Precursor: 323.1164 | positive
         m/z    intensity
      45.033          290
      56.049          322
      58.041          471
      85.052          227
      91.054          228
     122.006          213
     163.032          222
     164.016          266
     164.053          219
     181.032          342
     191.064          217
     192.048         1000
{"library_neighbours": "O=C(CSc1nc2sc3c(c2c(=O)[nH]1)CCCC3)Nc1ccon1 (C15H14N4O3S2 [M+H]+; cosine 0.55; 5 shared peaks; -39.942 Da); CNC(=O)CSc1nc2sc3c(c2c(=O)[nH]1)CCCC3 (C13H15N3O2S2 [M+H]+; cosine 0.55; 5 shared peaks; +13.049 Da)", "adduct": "[M+H]+", "formula": "C14H18N4O3S", "fragments": "56.049 C3H6N+; 45.033 C2H5O+", "groups": "amide, methoxy, thiophene", "smiles": "C(C(=O)NCCOC)n1nnc2sc3c(c2c1=O)CCCC3", "instrument": "Orbitrap ID-X", "collision_energy": "NCE 60"}
